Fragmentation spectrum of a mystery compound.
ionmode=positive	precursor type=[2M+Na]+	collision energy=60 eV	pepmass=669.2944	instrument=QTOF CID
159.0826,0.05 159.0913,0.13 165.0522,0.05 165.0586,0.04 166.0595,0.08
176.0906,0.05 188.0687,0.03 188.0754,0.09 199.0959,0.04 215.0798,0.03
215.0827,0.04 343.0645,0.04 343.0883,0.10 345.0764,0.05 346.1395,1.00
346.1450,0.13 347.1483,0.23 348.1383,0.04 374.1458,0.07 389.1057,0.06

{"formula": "C20H21NO3", "groups": "amide, methoxy, benzene ring, furan", "name": "2-(3-methoxyphenyl)-N-[(1R)-1-(3-methyl-1-benzofuran-2-yl)ethyl]acetamide", "smiles": "COc1cccc(CC(=O)NC(C)c2oc3ccccc3c2C)c1"}
